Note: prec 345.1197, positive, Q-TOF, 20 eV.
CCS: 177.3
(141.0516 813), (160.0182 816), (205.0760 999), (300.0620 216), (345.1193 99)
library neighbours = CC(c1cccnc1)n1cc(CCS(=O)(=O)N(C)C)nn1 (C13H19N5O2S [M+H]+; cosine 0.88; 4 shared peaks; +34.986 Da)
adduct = [M+H]+
neutral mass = 344.1119
candidate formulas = C14H18F2N4O2S (+1.7 ppm), C18H23Cl2FO (+4.1 ppm), C19H18ClFN2O (+9.5 ppm), C11H14F2N8O3 (-9.5 ppm), C12H26ClN2O3PS (+9.9 ppm); 83 CHNOPSFCl formulas within 10 ppm
formula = C14H18F2N4O2S
groups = sulfonamide, benzene ring, aryl fluoride
name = 2-{1-[(1S)-1-(2,4-difluorophenyl)ethyl]-1H-1,2,3-triazol-4-yl}-N,N-dimethylethane-1-sulfonamide
smiles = CC(c1ccc(F)cc1F)n1cc(CCS(=O)(=O)N(C)C)nn1
